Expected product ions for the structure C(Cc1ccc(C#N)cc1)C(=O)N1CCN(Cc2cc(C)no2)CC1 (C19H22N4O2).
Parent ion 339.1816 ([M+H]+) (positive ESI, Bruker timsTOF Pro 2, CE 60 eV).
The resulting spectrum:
over 30%: 96.045 [C5H6NO+] 99.092 [C5H11N2+] 103.055 [C8H7+] 130.066 [C9H8N+]. 5 to 30%: 68.051 [C4H6N+] 70.066 [C4H8N+] 77.039 [C6H5+] 84.069 [C4H8N2+] 85.077 [C4H9N2+] 116.050 [C8H6N+].
Collision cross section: 179.3
